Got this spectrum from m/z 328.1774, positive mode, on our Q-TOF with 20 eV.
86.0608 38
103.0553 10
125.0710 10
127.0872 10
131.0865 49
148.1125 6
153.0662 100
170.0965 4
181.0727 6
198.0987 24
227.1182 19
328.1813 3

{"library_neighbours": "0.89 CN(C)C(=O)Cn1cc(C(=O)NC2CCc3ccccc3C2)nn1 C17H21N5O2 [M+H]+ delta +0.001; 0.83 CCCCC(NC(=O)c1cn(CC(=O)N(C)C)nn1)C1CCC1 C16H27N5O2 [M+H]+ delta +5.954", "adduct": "[M+H]+", "neutral_mass": "327.1695", "formula": "C17H21N5O2", "fragments": "198.0987 C7H12N5O2+, 181.0727 C7H9N4O2+, 148.1125 C10H14N+, 131.0865 C10H11+, 103.0553 C8H7+, 86.0608 C4H8NO+", "smiles": "CN(C)C(=O)Cn1cc(C(=O)NCC2(c3ccccc3)CC2)nn1"}
